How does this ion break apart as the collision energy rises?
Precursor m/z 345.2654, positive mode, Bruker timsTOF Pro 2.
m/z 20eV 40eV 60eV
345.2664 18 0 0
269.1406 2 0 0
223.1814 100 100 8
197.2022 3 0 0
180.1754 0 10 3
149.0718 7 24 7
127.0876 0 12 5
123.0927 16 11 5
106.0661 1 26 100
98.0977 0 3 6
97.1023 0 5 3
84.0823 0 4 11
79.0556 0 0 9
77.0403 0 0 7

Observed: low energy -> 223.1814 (C13H23N2O+) base peak; high energy -> 106.0661 (C7H8N+) base peak.
adduct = [M+H]+
formula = C20H32N4O
smiles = Cc1cccnc1CNC(=O)NC1CCN(CC2CCCCC2)CC1
